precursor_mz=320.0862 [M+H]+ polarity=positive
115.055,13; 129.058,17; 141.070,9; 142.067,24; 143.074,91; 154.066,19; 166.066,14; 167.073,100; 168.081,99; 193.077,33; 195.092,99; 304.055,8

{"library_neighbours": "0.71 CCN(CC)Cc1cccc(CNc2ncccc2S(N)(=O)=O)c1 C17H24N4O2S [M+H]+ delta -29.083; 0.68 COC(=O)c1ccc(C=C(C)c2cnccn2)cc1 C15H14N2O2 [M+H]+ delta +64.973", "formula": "C18H13N3OS", "precursor_ion": "C18H14N3OS+", "fragments": "168.081 C12H10N+; 167.073 C12H9N+; 154.066 C11H8N+", "groups": "benzene ring; pyridine; thiophene; pyrimidine", "smiles": "CC(=Cc1ccc2cnccc2c1)c1nc2sccc2c(=O)[nH]1", "instrument": "Bruker timsTOF Pro 2", "collision_energy": "60 eV", "ccs": "184.1"}
